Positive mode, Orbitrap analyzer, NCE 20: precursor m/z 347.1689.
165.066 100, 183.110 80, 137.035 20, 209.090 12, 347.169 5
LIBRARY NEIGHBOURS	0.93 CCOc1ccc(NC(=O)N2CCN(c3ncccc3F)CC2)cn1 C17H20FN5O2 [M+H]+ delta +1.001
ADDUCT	[M+H]+
CANDIDATE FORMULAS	C15H21F3N4O2 (-0.1 ppm), C11H27ClN4O6 (-0.8 ppm), C8H18F4N10O (+4.3 ppm); 30 CHNOPSFCl formulas within 5 ppm
FORMULA	C15H21F3N4O2
FRAGMENTS	209.090 C8H12F3N2O+; 183.110 C7H14F3N2+; 165.066 C8H9N2O2+; 137.035 C6H5N2O2+
GROUPS	tertiary amine; urea; pyridine; piperazine; trifluoromethyl
SMILES	CCOc1ncccc1NC(=O)N1CCN(CC(F)(F)F)C(C)C1
